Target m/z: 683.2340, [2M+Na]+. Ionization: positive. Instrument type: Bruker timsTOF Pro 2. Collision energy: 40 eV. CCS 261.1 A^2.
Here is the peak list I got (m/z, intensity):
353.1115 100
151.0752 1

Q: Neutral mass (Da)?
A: 330.1216
Q: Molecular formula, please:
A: C17H18N2O5
Q: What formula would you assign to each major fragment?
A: 353.1115 C17H18N2NaO5+
Q: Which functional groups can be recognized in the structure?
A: ester; amide; methoxy; benzene ring; pyridine
Q: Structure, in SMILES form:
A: O(C)c1ccc(CNC(=O)c2ccc(C(=O)OC)cn2)c(OC)c1
